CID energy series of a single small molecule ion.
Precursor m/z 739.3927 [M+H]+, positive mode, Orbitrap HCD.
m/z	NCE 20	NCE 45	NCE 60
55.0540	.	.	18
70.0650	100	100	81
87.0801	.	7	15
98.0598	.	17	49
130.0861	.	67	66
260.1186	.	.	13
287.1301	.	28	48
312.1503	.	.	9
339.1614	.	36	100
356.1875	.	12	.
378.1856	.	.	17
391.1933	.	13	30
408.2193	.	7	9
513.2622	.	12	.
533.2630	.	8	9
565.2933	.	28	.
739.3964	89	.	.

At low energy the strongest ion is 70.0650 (C4H8N+), but at high energy 339.1614 (C22H19N4+) outgrows it.
Fragments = 565.2933 C33H37N6O3+, 513.2622 C29H33N6O3+, 391.1933 C26H23N4+, 356.1875 C22H22N5+, 339.1614 C22H19N4+, 287.1301 C18H15N4+, 130.0861 C6H12NO2+, 98.0598 C5H8NO+
Formula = C40H50N8O6
Class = Amino acids, peptides, and analogues
Smiles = COC(=O)NC(C(=O)N1CCCC1c1ncc(-c2ccc(-c3ccc(-c4cnc(C5CCCN5C(=O)C(NC(=O)OC)C(C)C)[nH]4)cc3)cc2)[nH]1)C(C)C
Name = Daclatasvir
